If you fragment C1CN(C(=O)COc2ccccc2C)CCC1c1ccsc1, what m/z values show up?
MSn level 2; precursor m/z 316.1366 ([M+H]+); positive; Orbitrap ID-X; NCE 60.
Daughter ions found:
[44.049,0.15]; [56.049,0.28]; [57.057,0.21]; [70.065,0.14]; [84.080,0.15]; [86.060,0.05]; [91.054,0.38]; [93.070,0.14]; [97.010,0.11]; [99.068,0.05]; [121.065,0.29]; [123.026,0.27]; [124.034,1.00]; [135.026,0.14]; [152.053,0.33]; [168.084,0.07]
